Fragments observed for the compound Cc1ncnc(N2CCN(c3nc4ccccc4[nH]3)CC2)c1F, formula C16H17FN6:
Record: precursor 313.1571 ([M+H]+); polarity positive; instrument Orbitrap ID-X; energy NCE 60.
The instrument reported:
# big peaks
119.0601 [C7H7N2+], 154.0773 [C7H9FN3+], 160.0868 [C9H10N3+], 180.0931 [C9H11FN3+]
# mid-size peaks
111.0351 [C5H4FN2+], 127.0664, 128.0617 [C5H7FN3+], 133.0758 [C8H9N2+], 134.0710 [C7H8N3+], 186.1025 [C11H12N3+]
# small peaks
44.0495 [C2H6N+], 92.0492, 118.0525, 158.0710 [C9H8N3+], 165.0696
